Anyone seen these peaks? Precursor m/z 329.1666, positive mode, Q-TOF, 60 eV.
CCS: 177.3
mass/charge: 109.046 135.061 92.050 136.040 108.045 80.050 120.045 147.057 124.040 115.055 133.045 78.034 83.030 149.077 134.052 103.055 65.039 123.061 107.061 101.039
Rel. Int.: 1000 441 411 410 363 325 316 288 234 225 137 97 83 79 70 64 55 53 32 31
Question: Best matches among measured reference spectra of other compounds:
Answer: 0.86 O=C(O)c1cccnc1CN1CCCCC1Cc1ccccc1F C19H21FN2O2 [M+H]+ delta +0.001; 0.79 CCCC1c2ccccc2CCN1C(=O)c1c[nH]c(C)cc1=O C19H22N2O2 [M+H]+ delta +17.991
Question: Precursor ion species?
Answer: [M+H]+
Question: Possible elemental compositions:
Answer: C19H21FN2O2 (+1.9 ppm), C11H26ClFN6S (-5.8 ppm), C14H21F5N2O (+5.8 ppm); 43 CHNOPSFCl formulas within 10 ppm
Question: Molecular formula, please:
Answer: C19H21FN2O2
Question: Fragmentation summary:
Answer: 149.077 C10H10F+, 136.040 C7H6NO2+, 135.061 C9H8F+, 133.045 C9H6F+, 124.040 C6H6NO2+, 109.046 C7H6F+, 80.050 C5H6N+, 78.034 C5H4N+
Question: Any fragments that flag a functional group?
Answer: 109.046 = fluorobenzyl
Question: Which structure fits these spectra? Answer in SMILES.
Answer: CC1(C)C(c2cccc(F)c2)CCN1Cc1ncccc1C(=O)O
